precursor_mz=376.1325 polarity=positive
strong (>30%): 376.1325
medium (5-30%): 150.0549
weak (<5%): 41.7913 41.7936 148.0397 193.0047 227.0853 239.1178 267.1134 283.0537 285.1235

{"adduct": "[M+H]+", "formula": "C18H21N3O4S", "fragments": "150.0549 C8H8NO2+", "groups": "amide, methoxy, sulfonamide, benzene ring, pyridine", "smiles": "CCNS(=O)(=O)c1ccc2c(c1)N(C(=O)Cc1ccc(OC)cn1)CC2", "name": "N-ethyl-1-[2-(5-methoxypyridin-2-yl)acetyl]-2,3-dihydro-1H-indole-6-sulfonamide", "instrument": "Orbitrap ID-X", "collision_energy": "20% (normalized)"}
